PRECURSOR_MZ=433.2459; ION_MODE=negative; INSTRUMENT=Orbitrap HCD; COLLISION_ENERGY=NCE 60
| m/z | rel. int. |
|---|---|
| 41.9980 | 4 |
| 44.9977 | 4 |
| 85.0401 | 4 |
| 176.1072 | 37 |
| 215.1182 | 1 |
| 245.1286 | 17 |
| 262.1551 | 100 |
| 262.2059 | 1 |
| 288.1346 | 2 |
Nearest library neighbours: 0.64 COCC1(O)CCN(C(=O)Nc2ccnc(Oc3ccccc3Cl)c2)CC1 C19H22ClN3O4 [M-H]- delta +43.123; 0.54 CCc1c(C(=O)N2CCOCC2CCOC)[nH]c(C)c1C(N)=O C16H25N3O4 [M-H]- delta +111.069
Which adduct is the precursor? [M+HCOO]-
Possible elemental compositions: C13H34ClFN8O2 (-0.1 ppm), C21H32N4O3 (+0.7 ppm), C21H40O2S2 (+1.9 ppm), C16H33ClN8O (+2.9 ppm), C20H36O7 (+4.1 ppm); 19 CHNOPSFCl formulas within 5 ppm
Which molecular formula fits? C21H32N4O3
Which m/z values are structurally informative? 41.9980 = cyanate
Which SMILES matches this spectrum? CC(C)(C)C(=O)Nc1ccc(C(=O)NCCNC(=O)NC2CCCCC2)cc1
